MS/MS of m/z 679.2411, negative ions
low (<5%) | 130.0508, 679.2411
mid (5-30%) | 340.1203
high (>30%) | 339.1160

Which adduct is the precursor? [2M-H]-. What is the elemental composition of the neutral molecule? C16H18F2N2O4. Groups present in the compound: carboxylic acid, urea, benzene ring, morpholine, aryl fluoride. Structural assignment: O=C(O)C1CN(C(=O)NC2CC(c3cc(F)cc(F)c3)C2)CCO1. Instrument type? Bruker timsTOF Pro 2. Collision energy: 20 eV. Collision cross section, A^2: 254.1.
